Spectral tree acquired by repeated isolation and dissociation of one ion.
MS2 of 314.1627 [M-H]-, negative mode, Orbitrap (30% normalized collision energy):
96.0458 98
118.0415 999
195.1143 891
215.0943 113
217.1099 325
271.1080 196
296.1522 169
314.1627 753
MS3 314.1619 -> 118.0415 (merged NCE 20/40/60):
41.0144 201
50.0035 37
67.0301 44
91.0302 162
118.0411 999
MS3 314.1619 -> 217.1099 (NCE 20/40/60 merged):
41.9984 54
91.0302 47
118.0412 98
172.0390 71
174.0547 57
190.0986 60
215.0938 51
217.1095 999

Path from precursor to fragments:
C16H20N5O2- -(C10H16N2O2)-> C6H4N3-
C16H20N5O2- -(C5H7NO)-> C11H13N4O-
{"formula": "C16H21N5O2", "smiles": "CC(C)C(NC(=O)C1CCCC(=O)N1)c1nnc2ccccn12"}
